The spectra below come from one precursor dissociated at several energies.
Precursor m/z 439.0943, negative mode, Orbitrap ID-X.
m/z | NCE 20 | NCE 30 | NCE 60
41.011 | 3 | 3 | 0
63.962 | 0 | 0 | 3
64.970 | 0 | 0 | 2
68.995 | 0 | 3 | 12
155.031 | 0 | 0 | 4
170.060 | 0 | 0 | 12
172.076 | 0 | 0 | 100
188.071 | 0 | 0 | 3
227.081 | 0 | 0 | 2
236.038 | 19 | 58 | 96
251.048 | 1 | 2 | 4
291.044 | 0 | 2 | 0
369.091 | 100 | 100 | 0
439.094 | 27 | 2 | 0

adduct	[M-H]-
fragments	369.091 C19H17N2O4S-, 236.038 C11H10NO3S-, 68.995 CF3-
formula	C20H19F3N2O4S
smiles	O=C1CCc2cc(S(=O)(=O)NCC(O)(c3ccccc3)C(F)(F)F)cc3c2N1CC3
